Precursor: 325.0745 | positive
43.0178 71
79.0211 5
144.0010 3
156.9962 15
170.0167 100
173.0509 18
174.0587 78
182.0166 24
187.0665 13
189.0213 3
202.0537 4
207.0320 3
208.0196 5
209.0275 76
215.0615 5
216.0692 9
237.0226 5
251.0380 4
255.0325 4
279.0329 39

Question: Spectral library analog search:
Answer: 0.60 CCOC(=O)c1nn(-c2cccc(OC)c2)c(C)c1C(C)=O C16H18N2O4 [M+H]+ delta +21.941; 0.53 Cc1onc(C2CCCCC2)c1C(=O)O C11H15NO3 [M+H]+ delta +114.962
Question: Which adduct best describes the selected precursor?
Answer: [M+H]+
Question: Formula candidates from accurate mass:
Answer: C10H19F3O4S2 (-1.4 ppm), C15H14ClFN2O3 (-1.5 ppm), C9H17F4N2O2PS (-3.8 ppm), C12H14F2O8 (+4.8 ppm); 46 CHNOPSFCl formulas within 5 ppm
Question: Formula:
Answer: C15H14ClFN2O3
Question: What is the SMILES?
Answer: CC(=O)c1c(C(=O)OCC)nn(-c2ccc(F)cc2Cl)c1C
Question: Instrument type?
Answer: Orbitrap ID-X
Question: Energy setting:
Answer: 60% (normalized)
